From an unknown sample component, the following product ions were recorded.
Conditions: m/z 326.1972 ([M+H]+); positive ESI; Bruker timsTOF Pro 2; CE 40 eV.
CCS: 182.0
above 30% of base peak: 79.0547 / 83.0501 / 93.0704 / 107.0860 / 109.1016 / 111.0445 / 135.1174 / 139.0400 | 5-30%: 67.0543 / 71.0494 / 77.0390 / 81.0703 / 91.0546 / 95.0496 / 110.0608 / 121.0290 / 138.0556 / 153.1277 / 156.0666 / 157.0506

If [M+H]+ is correct, the neutral compound is 326.1972 - 1.0073 = 325.1899 Da.
19 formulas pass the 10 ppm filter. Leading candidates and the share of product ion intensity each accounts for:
C17H27NO5 +3.1 ppm, 100%
C15H24FN5O2 -4.6 ppm, 88%
C16H28N3O2P -6.1 ppm, 88%
C17H28ClN3O -6.7 ppm, 77%
Most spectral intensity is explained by C17H27NO5; it sits at +3.1 ppm with RDBE 5.
Main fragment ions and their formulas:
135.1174 C10H15+, loss of C7H13NO5
111.0445 C6H7O2+, loss of C11H21NO3
107.0860 C8H11+, loss of C9H17NO5
93.0704 C7H9+, loss of C10H19NO5
83.0501 C5H7O+, loss of C12H21NO4
Substructures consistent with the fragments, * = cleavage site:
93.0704 *CC1(*)CCCCC1
Verdict: C1CC(NC(=O)C2=CC(O)C(O)C(O)C2)CC2(CCCCC2)O1 (formula C17H27NO5).
